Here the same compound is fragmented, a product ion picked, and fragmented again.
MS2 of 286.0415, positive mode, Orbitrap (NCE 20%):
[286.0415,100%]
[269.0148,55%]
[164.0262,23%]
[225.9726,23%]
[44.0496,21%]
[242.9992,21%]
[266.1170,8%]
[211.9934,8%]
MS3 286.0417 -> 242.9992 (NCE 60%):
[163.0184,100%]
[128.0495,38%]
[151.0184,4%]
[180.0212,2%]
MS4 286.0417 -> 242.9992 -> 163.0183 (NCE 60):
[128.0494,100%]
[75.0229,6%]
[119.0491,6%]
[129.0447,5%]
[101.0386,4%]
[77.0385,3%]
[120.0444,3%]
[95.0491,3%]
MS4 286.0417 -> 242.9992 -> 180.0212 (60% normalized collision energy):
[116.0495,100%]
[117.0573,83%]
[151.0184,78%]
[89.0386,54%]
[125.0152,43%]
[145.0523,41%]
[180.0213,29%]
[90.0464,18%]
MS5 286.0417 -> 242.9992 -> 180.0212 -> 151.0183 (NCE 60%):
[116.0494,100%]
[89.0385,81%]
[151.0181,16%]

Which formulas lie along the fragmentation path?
C11H13ClN3O2S+ -(C2H5N)-> C9H8ClN2O2S+ -(H2NO2S)-> C9H6ClN+
By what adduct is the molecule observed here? [M+H]+
What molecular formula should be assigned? C11H12ClN3O2S
Identify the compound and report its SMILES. NCCNS(=O)(=O)c1ccc(Cl)c2ccncc12
